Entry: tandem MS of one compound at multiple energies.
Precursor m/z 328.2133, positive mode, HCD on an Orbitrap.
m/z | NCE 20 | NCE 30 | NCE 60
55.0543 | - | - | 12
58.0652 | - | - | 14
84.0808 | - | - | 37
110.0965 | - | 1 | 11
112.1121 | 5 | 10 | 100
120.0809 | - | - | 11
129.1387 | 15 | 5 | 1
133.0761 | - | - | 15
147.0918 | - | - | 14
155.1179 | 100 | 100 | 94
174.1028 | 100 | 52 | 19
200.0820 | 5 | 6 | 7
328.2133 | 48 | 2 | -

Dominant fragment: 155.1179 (C8H15N2O+) at low energy, 112.1121 (C7H14N+) at high energy.
Determine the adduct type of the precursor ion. [M+H]+. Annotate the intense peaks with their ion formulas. 174.1028 C10H12N3+, 155.1179 C8H15N2O+, 129.1387 C7H17N2+, 112.1121 C7H14N+, 110.0965 C7H12N+, 84.0808 C5H10N+, 58.0652 C3H8N+, 55.0543 C4H7+. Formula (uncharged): C18H25N5O. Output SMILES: CCN1CCC(NC(=O)Nc2ccnn2-c2ccccc2C)CC1.
